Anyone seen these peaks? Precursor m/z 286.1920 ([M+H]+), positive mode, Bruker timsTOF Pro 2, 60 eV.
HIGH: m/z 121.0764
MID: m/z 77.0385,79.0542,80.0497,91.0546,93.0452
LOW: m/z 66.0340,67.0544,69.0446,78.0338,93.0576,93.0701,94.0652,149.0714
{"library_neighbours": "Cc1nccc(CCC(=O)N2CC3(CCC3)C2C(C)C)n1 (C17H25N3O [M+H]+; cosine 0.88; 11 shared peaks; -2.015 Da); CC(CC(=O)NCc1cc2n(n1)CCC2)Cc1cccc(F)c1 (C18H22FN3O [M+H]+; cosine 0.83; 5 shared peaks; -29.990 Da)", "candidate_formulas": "C9H25ClFN7 (+1.1 ppm), C17H23N3O (+2.1 ppm), C7H21F2N9O (+3.5 ppm), C15H28NO2P (-3.7 ppm), C7H24FN9S (-4.3 ppm); 11 CHNOPSFCl formulas within 10 ppm", "formula": "C17H23N3O", "fragments": "121.0764 C7H9N2+, 94.0652 C6H8N+, 93.0452 C5H5N2+, 91.0546 C7H7+, 80.0497 C5H6N+, 79.0542 C6H7+, 77.0385 C6H5+", "rdbe": "8", "name": "1-{1-cyclopropyl-2-azaspiro[3.3]heptan-2-yl}-3-(2-methylpyrimidin-4-yl)propan-1-one", "smiles": "Cc1nccc(CCC(=O)N2CC3(CCC3)C2C2CC2)n1"}
